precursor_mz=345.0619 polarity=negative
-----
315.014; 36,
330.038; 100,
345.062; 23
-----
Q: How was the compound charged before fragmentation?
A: [M-H]-
Q: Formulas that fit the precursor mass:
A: C17H14O8 (+0.9 ppm), C16H9F3N4O2 (+4.1 ppm), C15H19FO4S2 (-4.9 ppm); 59 CHNOPSFCl formulas within 5 ppm
Q: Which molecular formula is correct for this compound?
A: C17H14O8
Q: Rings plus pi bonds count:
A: 11
Q: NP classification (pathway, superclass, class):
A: Shikimates and Phenylpropanoids / Flavonoids / Flavones
Q: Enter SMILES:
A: COc1c(O)cc(O)c2c(=O)cc(-c3c(O)ccc(O)c3OC)oc12
Q: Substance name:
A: Ganhuangenin
Q: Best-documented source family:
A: Lamiaceae
Q: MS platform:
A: Orbitrap ID-X
Q: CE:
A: NCE 30
